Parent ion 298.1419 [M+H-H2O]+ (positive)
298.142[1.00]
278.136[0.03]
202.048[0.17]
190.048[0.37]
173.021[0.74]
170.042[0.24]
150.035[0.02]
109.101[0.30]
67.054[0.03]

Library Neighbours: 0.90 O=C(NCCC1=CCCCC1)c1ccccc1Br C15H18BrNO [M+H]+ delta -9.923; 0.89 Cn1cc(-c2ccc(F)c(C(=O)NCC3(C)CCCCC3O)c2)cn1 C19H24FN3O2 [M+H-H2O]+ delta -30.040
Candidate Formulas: C9H20F3N7S (-0.4 ppm), C16H20F3NO2 (+1.8 ppm), C8H19F2N7O4 (-4.7 ppm), C9H17F4N7O (+6.7 ppm), C12H27Cl2N3O2 (-9.0 ppm); 38 CHNOPSFCl formulas within 10 ppm
Formula: C16H20F3NO2
Precursor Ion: C16H19F3NO+
Smiles: O=C(NCC1(O)CCCCCC1)c1ccccc1C(F)(F)F
Instrument: Bruker timsTOF Pro 2
Collision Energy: 20 eV
Ccs: 161.0
